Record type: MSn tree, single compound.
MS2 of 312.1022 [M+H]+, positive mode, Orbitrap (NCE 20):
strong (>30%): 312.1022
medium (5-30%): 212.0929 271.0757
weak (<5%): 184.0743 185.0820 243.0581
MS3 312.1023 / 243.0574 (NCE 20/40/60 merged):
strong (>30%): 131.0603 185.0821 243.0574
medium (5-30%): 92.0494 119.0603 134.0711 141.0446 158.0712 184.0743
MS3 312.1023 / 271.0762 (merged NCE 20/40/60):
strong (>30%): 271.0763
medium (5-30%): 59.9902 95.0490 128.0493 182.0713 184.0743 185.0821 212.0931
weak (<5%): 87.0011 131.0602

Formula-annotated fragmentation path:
C14H14N7S+, minus C3H5N2 gives C11H9N5S+
C14H14N7S+, minus C2H3N gives C12H11N6S+
formula	C14H13N7S
smiles	c1(-c2nnc3n2N=C(C)CS3)cnn(-c2ccccc2)c1N
